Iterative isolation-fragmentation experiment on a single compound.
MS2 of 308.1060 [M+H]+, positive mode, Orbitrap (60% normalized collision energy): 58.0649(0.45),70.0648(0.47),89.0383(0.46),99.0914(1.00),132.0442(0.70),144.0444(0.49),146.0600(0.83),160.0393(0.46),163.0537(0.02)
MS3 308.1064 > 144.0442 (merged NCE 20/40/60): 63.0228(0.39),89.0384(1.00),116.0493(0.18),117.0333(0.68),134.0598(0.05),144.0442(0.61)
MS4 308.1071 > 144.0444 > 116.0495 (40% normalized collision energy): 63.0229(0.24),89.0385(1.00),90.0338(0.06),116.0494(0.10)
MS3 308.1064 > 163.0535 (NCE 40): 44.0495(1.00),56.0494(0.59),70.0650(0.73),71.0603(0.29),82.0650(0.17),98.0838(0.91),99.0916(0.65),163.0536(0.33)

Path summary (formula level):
C14H18N3O3S+ -(C5H12N2O2S)-> C9H6NO+ -(CO)-> C8H6N+
C14H18N3O3S+ -(C9H7NO)-> C5H11N2O2S+
Formula	C14H17N3O3S
Name	Hydroxyfasudil
Smiles	O=c1[nH]ccc2c(S(=O)(=O)N3CCCNCC3)cccc12
